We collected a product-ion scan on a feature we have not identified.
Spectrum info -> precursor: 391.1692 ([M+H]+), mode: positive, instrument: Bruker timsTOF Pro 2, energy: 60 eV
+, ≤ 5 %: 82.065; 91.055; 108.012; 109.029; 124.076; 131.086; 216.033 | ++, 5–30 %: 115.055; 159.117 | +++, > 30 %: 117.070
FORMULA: C20H26N2O4S
SMILES: Cc1oc(S(=O)(=O)N(C)C)cc1C(=O)NC1CCc2ccc(C(C)C)cc21
